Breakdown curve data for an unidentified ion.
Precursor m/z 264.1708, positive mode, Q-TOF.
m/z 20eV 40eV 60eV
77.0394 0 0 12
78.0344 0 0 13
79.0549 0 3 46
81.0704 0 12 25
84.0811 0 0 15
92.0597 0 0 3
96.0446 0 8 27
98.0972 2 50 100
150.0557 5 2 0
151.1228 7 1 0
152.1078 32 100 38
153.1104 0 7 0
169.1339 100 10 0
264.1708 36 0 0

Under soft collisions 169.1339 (C9H17N2O+) leads; under hard collisions 98.0972 (C6H12N+) leads.
Q: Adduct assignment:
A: [M+H]+
Q: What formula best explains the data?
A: C14H21N3O2
Q: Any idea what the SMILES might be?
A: NCC1CCCCN1C(=O)CCn1ccccc1=O
Q: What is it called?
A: 1-{3-[2-(aminomethyl)piperidin-1-yl]-3-oxopropyl}-1,2-dihydropyridin-2-one
